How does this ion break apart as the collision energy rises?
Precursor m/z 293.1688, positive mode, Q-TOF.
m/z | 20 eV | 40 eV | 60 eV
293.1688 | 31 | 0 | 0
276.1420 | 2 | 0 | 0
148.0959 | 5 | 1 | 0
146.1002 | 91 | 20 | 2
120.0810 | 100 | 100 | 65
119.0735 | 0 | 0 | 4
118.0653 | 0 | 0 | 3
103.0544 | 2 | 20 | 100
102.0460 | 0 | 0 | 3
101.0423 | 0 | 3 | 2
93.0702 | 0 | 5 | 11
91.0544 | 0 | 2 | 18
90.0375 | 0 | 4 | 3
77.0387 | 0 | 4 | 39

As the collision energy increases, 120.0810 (C8H10N+) gives way to 103.0544 (C8H7+) as the dominant ion.
{"adduct": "[M+H]+", "fragments": "146.1002 C7H16NS+; 120.0810 C8H10N+; 103.0544 C8H7+; 93.0702 C7H9+; 91.0544 C7H7+; 77.0387 C6H5+", "formula": "C16H24N2OS", "smiles": "CC(C)C1CN(C(=O)C(N)Cc2ccccc2)CCS1"}
